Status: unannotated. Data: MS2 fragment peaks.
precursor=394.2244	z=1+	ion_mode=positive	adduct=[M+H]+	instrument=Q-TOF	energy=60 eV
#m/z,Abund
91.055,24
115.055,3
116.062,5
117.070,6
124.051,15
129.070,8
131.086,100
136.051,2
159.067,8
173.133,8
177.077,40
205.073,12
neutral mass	393.2165
precursor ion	C22H28N5O2+
fragments	205.073 C9H9N4O2+, 177.077 C8H9N4O+, 173.133 C13H17+, 159.067 C8H7N4+, 131.086 C10H11+, 129.070 C10H9+, 117.070 C9H9+, 91.055 C7H7+
diagnostic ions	91.055 = benzyl/tropylium
formula	C22H27N5O2
rdbe	12
groups	amide; benzene ring; pyrazole; pyrimidine
smiles	c1(CCC(=O)NC2CCCc3ccc(C(C)C)cc32)nc2c(cnn2C)c(=O)[nH]1
